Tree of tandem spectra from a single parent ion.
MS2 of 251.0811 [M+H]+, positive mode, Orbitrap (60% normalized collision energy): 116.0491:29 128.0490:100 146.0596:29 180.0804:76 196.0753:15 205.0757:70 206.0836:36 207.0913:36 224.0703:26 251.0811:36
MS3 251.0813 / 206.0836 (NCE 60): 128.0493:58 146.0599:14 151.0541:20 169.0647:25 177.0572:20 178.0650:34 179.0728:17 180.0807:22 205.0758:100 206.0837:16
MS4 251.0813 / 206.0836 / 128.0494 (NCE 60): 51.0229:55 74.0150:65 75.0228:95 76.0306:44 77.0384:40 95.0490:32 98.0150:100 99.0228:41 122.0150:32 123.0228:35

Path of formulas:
C15H11N2O2+, minus CHO2 gives C14H10N2+, minus C5H4N gives C9H6N+
FORMULA: C15H10N2O2
SMILES: c1ccc(-c2cc(C(=O)O)c3ccccc3n2)cn1
